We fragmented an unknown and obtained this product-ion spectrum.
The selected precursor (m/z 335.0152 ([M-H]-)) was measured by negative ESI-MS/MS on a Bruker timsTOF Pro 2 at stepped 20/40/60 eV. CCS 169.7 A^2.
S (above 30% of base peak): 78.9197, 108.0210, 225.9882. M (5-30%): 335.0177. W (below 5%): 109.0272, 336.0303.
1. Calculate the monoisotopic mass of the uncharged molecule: 336.0222
2. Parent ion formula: C13H12BrN4O2-
3. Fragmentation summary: 225.9882 C9H9BrNO-; 108.0210 C4H2N3O-; 78.9197 Br-
4. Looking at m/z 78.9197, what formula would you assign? Br-
5. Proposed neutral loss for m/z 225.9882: C4H3N3O
6. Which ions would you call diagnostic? 78.9197 = bromide
7. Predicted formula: C13H13BrN4O2
8. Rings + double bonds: 9
9. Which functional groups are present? amide, benzene ring, aryl bromide
10. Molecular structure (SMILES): CC1CN(C(=O)Cn2ccnn2)c2cc(Br)ccc2O1
